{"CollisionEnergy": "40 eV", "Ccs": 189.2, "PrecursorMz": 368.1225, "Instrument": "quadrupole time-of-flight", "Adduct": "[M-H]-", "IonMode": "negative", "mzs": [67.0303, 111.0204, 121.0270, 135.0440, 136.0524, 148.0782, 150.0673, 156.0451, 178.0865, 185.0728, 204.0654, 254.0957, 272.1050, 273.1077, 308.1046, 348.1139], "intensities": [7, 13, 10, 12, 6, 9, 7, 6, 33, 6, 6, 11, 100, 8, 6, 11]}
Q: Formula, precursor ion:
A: C17H17F3N3O3-
Q: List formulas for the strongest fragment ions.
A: 348.1139 C17H16F2N3O3-, 308.1046 C17H14N3O3-, 272.1050 C14H14N3O3-, 204.0654 C11H10NO3-, 178.0865 C10H12NO2-, 150.0673 C7H8N3O-, 135.0440 C8H7O2-, 67.0303 C3H3N2-
Q: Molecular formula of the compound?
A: C17H18F3N3O3
Q: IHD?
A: 9
Q: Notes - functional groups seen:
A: amide, phenol, benzene ring, morpholine, pyrazole, trifluoromethyl
Q: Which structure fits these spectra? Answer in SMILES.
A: O=C(c1cnn(CCC(F)(F)F)c1)N1CCOC(c2cccc(O)c2)C1
